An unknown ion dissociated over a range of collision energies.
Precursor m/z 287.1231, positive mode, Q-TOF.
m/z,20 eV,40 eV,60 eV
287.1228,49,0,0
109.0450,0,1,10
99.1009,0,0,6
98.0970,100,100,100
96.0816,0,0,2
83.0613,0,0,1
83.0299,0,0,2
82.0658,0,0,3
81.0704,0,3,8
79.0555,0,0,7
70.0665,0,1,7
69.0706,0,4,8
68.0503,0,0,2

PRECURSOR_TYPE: [M+H]+. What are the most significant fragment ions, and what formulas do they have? 98.0970 C6H12N+. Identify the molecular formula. C13H19FN2O2S. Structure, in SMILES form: Cc1cccc(F)c1S(=O)(=O)NC1CCCNCC1.
